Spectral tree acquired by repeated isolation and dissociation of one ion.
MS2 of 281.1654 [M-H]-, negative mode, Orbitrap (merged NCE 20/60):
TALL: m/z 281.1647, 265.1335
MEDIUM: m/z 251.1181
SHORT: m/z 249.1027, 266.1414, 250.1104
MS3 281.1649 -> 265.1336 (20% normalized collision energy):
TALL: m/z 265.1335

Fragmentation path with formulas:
C18H21N2O- -(CH4)-> C17H17N2O-
formula	C18H22N2O
class	Benzene and substituted derivatives / Phenylpropanes
smiles	c1c(C=C(C#N)C#N)cc(C(C)(C)C)c(O)c1C(C)(C)C
name	Malonoben
